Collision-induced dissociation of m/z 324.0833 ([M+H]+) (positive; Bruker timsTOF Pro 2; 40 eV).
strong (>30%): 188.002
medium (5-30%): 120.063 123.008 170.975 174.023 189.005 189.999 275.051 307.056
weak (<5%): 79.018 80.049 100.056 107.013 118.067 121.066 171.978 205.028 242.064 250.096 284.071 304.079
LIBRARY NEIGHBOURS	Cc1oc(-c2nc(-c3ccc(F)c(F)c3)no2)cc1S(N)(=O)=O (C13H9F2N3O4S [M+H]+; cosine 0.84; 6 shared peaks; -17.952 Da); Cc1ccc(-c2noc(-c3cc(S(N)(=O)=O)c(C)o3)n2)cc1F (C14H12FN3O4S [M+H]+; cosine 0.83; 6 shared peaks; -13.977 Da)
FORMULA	C11H15F2N3O4S
FRAGMENTS	188.002 C6H6NO4S+; 170.975 C6H3O4S+; 120.063 C5H8F2N+
SMILES	O=S(N)(=O)c1cc(C(=O)NC2CNCCC2(F)F)oc1C
NAME	N-(4,4-difluoropiperidin-3-yl)-5-methyl-4-sulfamoylfuran-2-carboxamide
